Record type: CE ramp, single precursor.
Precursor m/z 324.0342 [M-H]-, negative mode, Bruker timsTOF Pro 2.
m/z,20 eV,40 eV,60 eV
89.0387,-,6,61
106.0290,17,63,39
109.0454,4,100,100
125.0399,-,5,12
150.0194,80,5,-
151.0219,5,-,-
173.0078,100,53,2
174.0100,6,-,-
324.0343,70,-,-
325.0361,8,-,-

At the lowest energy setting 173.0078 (C7H6FO2S-) is the base peak; at the highest, 109.0454 (C7H6F-) is.
Identify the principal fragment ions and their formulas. 173.0078 C7H6FO2S-, 150.0194 C7H4NO3-, 109.0454 C7H6F-, 106.0290 C6H4NO-, 89.0387 C7H5-. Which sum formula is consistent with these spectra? C14H12FNO5S. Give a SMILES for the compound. Cc1cc(F)cc(S(=O)(=O)Nc2ccc(C(=O)O)cc2O)c1.
